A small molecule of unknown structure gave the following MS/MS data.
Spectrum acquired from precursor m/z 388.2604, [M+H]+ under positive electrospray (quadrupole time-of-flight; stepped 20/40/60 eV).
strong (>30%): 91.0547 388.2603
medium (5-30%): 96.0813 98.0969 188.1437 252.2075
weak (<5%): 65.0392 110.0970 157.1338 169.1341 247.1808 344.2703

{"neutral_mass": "387.2522", "diagnostic_ions": "91.0547 = benzyl/tropylium", "formula": "C22H33N3O3", "rdbe": "8", "groups": "amide; tertiary amine; carbamate; benzene ring; piperidine", "smiles": "CC(=O)NCC1CCN(CC2CCN(C(=O)OCc3ccccc3)CC2)CC1"}
